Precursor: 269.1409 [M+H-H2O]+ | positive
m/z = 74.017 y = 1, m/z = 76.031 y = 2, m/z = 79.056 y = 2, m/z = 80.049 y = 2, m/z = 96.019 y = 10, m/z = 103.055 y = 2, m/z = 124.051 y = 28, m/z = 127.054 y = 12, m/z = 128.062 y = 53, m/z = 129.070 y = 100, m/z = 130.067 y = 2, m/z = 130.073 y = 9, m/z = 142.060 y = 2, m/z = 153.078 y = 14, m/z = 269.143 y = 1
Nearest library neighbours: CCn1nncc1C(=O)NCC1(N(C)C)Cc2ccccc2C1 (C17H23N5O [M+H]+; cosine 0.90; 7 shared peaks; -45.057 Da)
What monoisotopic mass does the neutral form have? 286.1430
Molecular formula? C15H18N4O2
Identify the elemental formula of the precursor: C15H17N4O+
Which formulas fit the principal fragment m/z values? 153.078 C6H9N4O+, 129.070 C10H9+, 128.062 C10H8+, 127.054 C10H7+, 124.051 C5H6N3O+, 96.019 C3H2N3O+
Propose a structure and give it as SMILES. CCn1nncc1C(=O)NCC1(O)Cc2ccccc2C1
Instrument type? Bruker timsTOF Pro 2
Collision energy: 20/40/60 eV combined
CCS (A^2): 164.3
